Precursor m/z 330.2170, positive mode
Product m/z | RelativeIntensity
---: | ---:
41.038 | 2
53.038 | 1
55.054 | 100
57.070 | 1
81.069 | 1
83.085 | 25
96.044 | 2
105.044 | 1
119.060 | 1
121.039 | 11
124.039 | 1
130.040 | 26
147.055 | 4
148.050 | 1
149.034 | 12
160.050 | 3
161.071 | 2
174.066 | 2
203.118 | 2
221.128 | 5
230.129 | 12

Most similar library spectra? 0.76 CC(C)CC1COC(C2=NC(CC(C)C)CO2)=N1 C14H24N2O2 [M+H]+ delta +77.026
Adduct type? [M+H]+
Monoisotopic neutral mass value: 329.2103
MolecularFormula: C19H27N3O2
What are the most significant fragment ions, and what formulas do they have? 230.129 C13H16N3O+, 147.055 C8H7N2O+, 130.040 C7H4N3+, 121.039 C6H5N2O+, 83.085 C6H11+, 55.054 C4H7+
SMILES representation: CC(C)CC1COC(c2cccc(C3=NC(CC(C)C)CO3)n2)=N1
Compound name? 2,6-Bis((R)-4-isobutyl-4,5-dihydrooxazol-2-yl)pyridine
Instrument: Orbitrap ID-X
Energy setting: NCE 60%
